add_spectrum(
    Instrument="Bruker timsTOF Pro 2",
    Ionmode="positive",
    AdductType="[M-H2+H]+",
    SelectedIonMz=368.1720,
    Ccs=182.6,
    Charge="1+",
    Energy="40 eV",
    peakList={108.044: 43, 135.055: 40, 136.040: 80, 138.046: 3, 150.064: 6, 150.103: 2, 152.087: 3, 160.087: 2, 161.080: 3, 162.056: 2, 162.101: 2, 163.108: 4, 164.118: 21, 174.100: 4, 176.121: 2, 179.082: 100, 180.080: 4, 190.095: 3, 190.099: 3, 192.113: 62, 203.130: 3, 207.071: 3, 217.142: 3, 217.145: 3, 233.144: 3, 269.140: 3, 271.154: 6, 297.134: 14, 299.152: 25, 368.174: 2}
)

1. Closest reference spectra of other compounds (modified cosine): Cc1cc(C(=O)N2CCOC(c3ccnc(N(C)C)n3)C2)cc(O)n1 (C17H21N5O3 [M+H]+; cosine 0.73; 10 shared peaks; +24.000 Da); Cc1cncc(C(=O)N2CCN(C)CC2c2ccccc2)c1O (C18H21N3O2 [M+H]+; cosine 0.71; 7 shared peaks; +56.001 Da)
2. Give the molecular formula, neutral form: C19H23N5O3
3. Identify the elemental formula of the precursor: C19H22N5O3+
4. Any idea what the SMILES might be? Cc1cc(C(=O)N2CCOC(c3ccnc(N4CCCC4)n3)C2)cc(O)n1
